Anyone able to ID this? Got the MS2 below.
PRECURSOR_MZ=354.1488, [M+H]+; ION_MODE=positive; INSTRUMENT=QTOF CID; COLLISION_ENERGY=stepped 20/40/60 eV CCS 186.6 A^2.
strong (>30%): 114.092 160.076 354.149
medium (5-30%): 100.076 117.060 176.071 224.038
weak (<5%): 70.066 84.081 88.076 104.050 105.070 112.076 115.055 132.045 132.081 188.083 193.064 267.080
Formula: C16H23N3O4S
Smiles: O=C1CCCN1c1ccc(S(=O)(=O)NCCN2CCOCC2)cc1
